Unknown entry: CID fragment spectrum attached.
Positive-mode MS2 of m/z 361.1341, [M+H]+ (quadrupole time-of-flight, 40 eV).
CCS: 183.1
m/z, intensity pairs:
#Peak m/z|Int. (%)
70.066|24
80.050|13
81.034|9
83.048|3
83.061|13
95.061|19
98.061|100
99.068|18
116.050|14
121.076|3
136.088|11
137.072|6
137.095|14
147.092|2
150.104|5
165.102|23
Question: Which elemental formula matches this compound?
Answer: C17H20N4O3S
Question: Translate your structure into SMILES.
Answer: Cc1ccc(C#N)cc1S(=O)(=O)NC1CCCOC1c1cnn(C)c1
